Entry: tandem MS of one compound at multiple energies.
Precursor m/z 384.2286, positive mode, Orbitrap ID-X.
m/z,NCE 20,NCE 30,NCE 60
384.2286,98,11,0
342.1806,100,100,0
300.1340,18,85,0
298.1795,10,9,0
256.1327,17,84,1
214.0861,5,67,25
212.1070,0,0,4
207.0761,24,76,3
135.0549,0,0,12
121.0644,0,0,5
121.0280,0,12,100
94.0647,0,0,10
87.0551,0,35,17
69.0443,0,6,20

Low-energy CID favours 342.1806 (C19H24N3O3+), whereas high-energy CID favours 121.0280 (C7H5O2+).
{"adduct": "[M+H]+", "fragments": "342.1806 C19H24N3O3+; 300.1340 C16H18N3O3+; 298.1795 C19H24NO2+; 256.1327 C16H18NO2+; 207.0761 C10H11N2O3+; 135.0549 C7H7N2O+; 121.0280 C7H5O2+; 94.0647 C6H8N+", "formula": "C22H29N3O3", "smiles": "C(=O)(Nc1c(C(C)C)cccc1C(C)C)c1ccc(OC(C)C(=O)NN)cc1"}
